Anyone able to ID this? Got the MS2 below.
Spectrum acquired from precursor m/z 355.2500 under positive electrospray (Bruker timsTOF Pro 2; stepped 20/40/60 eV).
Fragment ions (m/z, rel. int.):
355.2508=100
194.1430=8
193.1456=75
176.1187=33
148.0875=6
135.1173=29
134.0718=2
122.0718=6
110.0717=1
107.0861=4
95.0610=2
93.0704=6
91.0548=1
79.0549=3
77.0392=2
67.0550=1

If [M+H]+ is correct, the neutral compound is 355.2500 - 1.0073 = 354.2427 Da.
My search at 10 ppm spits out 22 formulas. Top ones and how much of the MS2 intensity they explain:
C18H31FN4O2 -1.1 ppm, 100%
C21H30N4O +2.2 ppm, 100%
C18H34N4OS -7.4 ppm, 100%
Fragment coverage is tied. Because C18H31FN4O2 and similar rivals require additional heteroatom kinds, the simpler C21H30N4O is chosen (+2.2 ppm; RDBE 9).
Reading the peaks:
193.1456 C10H17N4+, loss of C11H14O
176.1187 C10H14N3+, loss of C11H17NO
148.0875 C8H10N3+, loss of C13H21NO
135.1173 C10H15+, loss of C11H16N4O
122.0718 C6H8N3+, loss of C15H23NO
Fragment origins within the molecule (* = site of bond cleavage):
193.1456 *NC1CCCN(c2ccc(C)nn2)C1
176.1187 *C1CCCN(c2ccc(C)nn2)C1
135.1173 *C1C2CC3CC(C2)CC1C3
Solution: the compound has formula C21H30N4O and SMILES Cc1ccc(N2CCCC(NC(=O)C3C4CC5CC(C4)CC3C5)C2)nn1.
